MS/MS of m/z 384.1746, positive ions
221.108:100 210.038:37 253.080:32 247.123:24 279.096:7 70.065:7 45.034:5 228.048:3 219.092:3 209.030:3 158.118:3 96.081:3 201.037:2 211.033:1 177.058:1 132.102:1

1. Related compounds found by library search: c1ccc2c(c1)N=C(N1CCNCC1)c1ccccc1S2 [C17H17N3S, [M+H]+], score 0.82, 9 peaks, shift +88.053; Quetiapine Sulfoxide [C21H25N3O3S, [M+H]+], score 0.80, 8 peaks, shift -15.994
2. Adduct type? [M+H]+
3. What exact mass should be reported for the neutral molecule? 383.1667
4. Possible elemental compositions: C14H25N9S2 (-0.3 ppm), C21H25N3O2S (+1.5 ppm), C19H27FNO4P (+3.0 ppm), C18H23F2N3O4 (+4.3 ppm); 37 CHNOPSFCl formulas within 5 ppm
5. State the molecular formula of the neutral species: C21H25N3O2S
6. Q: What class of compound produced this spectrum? Benzothiazepines / Dibenzothiazepines
7. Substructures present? alcohol, tertiary amine, benzene ring, piperazine
8. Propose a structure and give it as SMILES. N1(C2=Nc3ccccc3Sc3ccccc32)CCN(CCOCCO)CC1
9. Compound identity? quetiapine
10. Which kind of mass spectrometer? Orbitrap ID-X
11. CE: NCE 60
